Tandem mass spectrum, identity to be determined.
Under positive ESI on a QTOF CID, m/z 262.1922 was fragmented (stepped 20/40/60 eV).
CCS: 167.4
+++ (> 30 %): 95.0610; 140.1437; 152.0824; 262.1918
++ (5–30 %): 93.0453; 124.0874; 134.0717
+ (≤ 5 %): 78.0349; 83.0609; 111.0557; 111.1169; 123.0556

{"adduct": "[M+H]+", "formula": "C15H23N3O", "smiles": "Cc1nccc(C(=O)N(C)C2CCCCCCC2)n1"}
